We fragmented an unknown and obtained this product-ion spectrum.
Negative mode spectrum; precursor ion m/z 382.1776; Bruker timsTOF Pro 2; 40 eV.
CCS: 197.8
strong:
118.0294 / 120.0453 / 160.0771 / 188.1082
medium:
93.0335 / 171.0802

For [M+HCOO]- the neutral molecule weighs 382.1776 - 44.9982 = 337.1794.
Accurate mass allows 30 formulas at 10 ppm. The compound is C20H23N3O2 (+1.1 ppm, 11 rings plus double bonds).
Fragments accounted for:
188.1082 C12H14NO-, loss of C9H10N2O3
171.0802 C12H11O-, loss of C9H13N3O3
160.0771 C10H10NO-, loss of C11H14N2O3
120.0453 C7H6NO-, loss of C14H18N2O3
118.0294 C7H4NO-, loss of C14H20N2O3
93.0335 C6H5O-, loss of C15H19N3O3
Pieces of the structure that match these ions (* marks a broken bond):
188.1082 *NC1CC2(CCC2)Oc2ccccc21
171.0802 *C1CC2(CCC2)Oc2ccccc21
93.0335 *Oc1ccccc1*
Conclusion: 3-{3,4-dihydrospiro[1-benzopyran-2,1'-cyclobutan]-4-yl}-1-[1-(pyridin-3-yl)ethyl]urea, C20H23N3O2, c1ccc(C(C)NC(=O)NC2CC3(CCC3)Oc3ccccc32)cn1.
